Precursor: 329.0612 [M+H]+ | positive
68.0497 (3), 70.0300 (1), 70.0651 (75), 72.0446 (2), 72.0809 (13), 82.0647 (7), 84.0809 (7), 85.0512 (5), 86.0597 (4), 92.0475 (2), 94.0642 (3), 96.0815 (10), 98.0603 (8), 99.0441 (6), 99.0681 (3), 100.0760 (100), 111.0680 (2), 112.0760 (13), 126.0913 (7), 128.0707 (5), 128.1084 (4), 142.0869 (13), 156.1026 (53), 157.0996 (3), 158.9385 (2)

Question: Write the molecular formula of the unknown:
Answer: C12H17BrN4O2
Question: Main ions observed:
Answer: 156.1026 C8H14NO2+; 100.0760 C5H10NO+; 70.0651 C4H8N+
Question: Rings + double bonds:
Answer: 6
Question: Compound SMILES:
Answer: Brc1cnc(NCC23COCCN2CCOC3)nc1
Question: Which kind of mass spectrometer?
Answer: Bruker timsTOF Pro 2
Question: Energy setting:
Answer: 60 eV
Question: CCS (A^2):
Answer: 162.6
